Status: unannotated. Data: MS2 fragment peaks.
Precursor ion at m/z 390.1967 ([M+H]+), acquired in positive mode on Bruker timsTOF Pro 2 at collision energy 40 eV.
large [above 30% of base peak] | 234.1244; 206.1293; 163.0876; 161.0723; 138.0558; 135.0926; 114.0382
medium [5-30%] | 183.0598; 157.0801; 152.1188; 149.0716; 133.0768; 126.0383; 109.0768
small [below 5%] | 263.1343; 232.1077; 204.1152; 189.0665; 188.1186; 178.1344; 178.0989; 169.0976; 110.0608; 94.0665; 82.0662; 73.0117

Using [M+H]+, the arithmetic 390.1967 - 1.0073 gives 389.1894 Da for M.
Elemental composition C19H27N5O2S (+2.3 ppm, RDBE 9), picked from 77 formulas within 10 ppm.
Key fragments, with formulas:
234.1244 C12H16N3O2+, loss of C7H12N2S
206.1293 C11H16N3O+, loss of C8H12N2OS
163.0876 C9H11N2O+, loss of C10H17N3OS
161.0723 C9H9N2O+, loss of C10H19N3OS
138.0558 C7H8NO2+, loss of C12H20N4S
135.0926 C8H11N2+, loss of C11H17N3O2S
114.0382 C5H8NS+, loss of C14H20N4O2
These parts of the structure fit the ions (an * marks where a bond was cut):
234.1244 *C(=O)C1CC(=O)N(CC)C1c1cnn(C)c1C
206.1293 *C1CC(=O)N(CC)C1c1cnn(C)c1C
138.0558 *C(=O)C1CC(=O)N(CC)C1*
114.0382 *Cc1ncc(C)s1
Everything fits CCN1C(=O)CC(C(=O)N(C)CCc2ncc(C)s2)C1c1cnn(C)c1C, a C19H27N5O2S molecule.
